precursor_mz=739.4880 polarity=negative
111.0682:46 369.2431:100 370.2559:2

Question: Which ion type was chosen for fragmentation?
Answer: [2M-H]-
Question: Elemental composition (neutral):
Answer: C20H30N6O
Question: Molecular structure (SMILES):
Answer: C1CN(Cc2ccccc2)CCC1(CC)CNC(=O)NC(C)c1nc[nH]n1
Question: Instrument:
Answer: Bruker timsTOF Pro 2
Question: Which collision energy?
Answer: 40 eV
Question: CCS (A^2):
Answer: 272.4
